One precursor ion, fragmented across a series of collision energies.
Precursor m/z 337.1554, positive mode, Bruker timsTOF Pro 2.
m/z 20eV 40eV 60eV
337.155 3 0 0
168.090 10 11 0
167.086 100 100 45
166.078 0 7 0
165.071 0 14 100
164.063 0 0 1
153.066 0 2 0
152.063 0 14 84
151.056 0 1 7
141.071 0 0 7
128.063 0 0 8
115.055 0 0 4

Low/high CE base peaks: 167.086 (C13H11+) / 165.071 (C13H9+).
Q: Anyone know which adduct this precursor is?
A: [M+H]+
Q: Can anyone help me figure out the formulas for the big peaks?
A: 167.086 C13H11+; 165.071 C13H9+; 152.063 C12H8+
Q: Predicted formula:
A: C20H20N2O3
Q: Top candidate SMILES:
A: CN(Cc1cccc(-c2ccccc2)c1)C(=O)CC1CC(=O)NC1=O
Q: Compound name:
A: N-({[1,1'-biphenyl]-3-yl}methyl)-2-(2,5-dioxopyrrolidin-3-yl)-N-methylacetamide
